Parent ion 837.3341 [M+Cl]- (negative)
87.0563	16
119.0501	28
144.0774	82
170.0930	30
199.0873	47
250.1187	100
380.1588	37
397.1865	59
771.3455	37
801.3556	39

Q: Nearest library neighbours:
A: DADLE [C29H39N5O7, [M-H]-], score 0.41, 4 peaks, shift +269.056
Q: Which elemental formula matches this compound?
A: C40H50N8O10
Q: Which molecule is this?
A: Dermorphin
Q: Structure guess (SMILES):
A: CC(NC(=O)C(N)Cc1ccc(O)cc1)C(=O)NC(Cc1ccccc1)C(=O)NCC(=O)NC(Cc1ccc(O)cc1)C(=O)N1CCCC1C(=O)NC(CO)C(N)=O
Q: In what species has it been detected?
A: Agalychnis callidryas
Q: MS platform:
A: Orbitrap ID-X, MSn scans merged into one pseudo-MS2
Q: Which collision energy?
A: merged NCE 20/30/40/60
